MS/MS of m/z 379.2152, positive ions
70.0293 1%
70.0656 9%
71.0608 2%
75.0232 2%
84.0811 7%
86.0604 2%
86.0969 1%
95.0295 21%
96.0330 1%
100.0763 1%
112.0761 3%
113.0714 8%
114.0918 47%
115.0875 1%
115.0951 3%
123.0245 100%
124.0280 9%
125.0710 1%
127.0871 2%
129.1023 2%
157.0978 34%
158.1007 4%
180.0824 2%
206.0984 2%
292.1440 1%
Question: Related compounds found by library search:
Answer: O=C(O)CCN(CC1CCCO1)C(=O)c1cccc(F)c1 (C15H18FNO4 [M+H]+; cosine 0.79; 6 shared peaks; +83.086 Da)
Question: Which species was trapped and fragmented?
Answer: [M+H]+
Question: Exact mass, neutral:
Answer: 378.2067
Question: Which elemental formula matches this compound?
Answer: C19H27FN4O3
Question: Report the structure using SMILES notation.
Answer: O=C(NCCN1CCOCC1)N1CCCN(C(=O)c2ccc(F)cc2)CC1
Question: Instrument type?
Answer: Bruker timsTOF Pro 2
Question: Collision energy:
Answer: 60 eV
Question: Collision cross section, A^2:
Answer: 183.5
